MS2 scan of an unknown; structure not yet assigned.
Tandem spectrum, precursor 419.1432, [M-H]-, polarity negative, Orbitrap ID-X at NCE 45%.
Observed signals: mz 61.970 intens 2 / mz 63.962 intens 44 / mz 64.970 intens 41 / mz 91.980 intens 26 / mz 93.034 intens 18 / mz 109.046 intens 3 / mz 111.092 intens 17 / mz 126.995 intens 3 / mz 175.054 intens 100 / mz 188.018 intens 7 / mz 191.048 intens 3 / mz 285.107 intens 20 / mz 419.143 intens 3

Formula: C21H25FN2O4S
Anyone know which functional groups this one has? amide; sulfonamide; benzene ring; piperidine; aryl fluoride
Which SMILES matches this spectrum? O=C(COc1ccccc1)N1CCC(CNS(=O)(=O)Cc2cccc(F)c2)CC1
